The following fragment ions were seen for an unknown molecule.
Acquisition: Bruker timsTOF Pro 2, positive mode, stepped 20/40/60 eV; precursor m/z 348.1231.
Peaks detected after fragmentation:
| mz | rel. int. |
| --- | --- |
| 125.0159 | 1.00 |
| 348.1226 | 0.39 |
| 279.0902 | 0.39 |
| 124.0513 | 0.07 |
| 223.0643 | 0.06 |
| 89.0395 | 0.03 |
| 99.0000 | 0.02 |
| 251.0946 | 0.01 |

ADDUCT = [M+H]+
FORMULA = C16H18ClN5O2
NAME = 1-[(4-chlorophenyl)methyl]-4-[3-(1H-1,2,4-triazol-1-yl)propanoyl]piperazin-2-one
SMILES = Clc1ccc(CN2CCN(C(=O)CCn3cncn3)CC2=O)cc1
